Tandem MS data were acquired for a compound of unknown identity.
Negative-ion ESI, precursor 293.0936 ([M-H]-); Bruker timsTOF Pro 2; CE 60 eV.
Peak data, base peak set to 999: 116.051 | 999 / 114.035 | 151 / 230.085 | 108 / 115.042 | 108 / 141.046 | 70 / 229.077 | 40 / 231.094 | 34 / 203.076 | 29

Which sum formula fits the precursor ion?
C17H13N2O3-
What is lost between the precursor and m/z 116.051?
C9H7NO3
Assigned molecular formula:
C17H14N2O3
Detected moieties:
carboxylic acid, amide, benzene ring, indole
Inferred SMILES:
Cc1ccc(C(=O)O)cc1NC(=O)c1cccc2cc[nH]c12
Identify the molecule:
3-(1H-indole-7-amido)-4-methylbenzoic acid
